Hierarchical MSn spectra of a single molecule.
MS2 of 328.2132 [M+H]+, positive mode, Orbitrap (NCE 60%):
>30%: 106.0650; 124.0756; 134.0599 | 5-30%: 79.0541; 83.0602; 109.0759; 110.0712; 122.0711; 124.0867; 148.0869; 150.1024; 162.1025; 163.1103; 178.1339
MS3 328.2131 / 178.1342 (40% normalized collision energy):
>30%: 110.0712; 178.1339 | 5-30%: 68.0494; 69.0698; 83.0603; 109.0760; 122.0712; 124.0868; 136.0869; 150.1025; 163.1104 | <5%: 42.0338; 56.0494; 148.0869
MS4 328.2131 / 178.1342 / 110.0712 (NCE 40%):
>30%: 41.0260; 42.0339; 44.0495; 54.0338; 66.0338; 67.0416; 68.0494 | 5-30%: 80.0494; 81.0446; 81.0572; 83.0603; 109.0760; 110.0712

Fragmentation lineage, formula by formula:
C18H26N5O+, minus C8H10N2O gives C10H16N3+, minus C5H8 gives C5H8N3+
Top-ranked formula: C18H25N5O
Give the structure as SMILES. CCc1cncc(C(=O)NC2CCCN(c3cc(C)nn3C)C2)c1
